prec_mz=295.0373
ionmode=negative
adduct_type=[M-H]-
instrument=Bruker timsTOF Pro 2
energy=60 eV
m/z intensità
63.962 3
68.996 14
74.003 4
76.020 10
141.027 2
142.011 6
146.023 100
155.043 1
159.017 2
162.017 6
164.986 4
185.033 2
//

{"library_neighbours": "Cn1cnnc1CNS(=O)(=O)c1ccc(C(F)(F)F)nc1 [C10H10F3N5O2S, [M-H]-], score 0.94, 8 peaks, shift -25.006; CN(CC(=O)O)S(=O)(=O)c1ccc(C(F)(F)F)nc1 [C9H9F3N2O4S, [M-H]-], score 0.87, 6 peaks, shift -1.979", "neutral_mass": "296.0442", "candidate_formulas": "C10H11F3N2O3S (+1.1 ppm), C12H12ClF3O3 (+6.3 ppm), C10H6F2N6O3 (-8.0 ppm); 68 CHNOPSFCl formulas within 10 ppm", "formula": "C10H11F3N2O3S", "fragments": "146.023 C6H3F3N-; 76.020 C5H2N-; 68.996 CF3-", "groups": "sulfonamide; pyridine; trifluoromethyl", "smiles": "O=S(=O)(NC1CCOC1)c1ccc(C(F)(F)F)nc1"}
